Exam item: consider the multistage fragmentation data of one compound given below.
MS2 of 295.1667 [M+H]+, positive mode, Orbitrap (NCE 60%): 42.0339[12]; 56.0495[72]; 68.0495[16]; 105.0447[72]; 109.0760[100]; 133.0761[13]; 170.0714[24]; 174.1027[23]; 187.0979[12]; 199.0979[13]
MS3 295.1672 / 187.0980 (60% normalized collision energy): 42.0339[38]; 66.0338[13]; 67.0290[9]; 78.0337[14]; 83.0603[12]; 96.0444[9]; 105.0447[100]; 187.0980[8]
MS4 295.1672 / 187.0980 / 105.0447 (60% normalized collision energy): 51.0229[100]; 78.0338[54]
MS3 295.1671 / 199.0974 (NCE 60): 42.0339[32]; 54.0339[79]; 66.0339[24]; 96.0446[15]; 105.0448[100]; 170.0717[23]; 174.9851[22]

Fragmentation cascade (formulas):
C16H19N6+, minus C6H8N2 gives C10H11N4+, minus C4H6N2 gives C6H5N2+
C16H19N6+, minus C5H8N2 gives C11H11N4+
Which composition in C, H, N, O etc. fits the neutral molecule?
C16H18N6
Resolved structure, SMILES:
Cc1cc(Nc2c(C)nn(C)c2C)nc(-c2cccnc2)n1
